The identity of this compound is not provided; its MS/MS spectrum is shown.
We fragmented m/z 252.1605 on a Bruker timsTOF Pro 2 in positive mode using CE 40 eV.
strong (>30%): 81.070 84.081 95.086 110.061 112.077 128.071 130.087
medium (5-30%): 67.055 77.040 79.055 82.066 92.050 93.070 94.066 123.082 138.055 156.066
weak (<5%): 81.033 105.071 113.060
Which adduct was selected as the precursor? [M+H]+
Which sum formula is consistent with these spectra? C14H21NO3
Please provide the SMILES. C1CC=C(CC(=O)N2CCC(C(=O)O)CC2)CC1
Assigned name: 1-[2-(cyclohex-1-en-1-yl)acetyl]piperidine-4-carboxylic acid
